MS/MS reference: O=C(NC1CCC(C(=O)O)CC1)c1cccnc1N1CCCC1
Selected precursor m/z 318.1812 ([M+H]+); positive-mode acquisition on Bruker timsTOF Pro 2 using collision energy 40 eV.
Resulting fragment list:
<pre>
	128.0498 (2)
	130.0655 (7)
	131.0632 (2)
	147.0560 (4)
	156.0687 (9)
	157.0768 (74)
	175.0873 (100)
</pre>
CCS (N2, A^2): 182.7
